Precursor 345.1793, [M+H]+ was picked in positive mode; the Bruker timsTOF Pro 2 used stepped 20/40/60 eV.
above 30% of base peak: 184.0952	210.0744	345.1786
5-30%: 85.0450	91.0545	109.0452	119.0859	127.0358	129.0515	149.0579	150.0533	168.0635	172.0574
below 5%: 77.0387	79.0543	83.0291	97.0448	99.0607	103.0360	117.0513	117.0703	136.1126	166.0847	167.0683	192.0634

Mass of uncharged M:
344.1712
Which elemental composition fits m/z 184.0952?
C7H13F3NO+
Informative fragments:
91.0545 = benzyl/tropylium
Formula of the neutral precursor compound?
C17H23F3N2O2
DBE:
6
Which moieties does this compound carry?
alcohol; urea; benzene ring; piperidine; trifluoromethyl
Any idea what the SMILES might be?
N(CCc1cccc(C)c1)C(=O)N1CCC(C(O)C(F)(F)F)CC1
